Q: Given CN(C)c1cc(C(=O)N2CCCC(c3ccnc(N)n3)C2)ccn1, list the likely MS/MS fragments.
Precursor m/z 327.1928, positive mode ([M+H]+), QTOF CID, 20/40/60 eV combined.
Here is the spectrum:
- HIGH, > 30 %: 94.0659 / 121.0767 / 327.1934
- MID, 5–30 %: 149.0711 / 162.1035
- LOW, ≤ 5 %: 79.0424 / 80.0504 / 107.0618 / 136.0874 / 147.0798
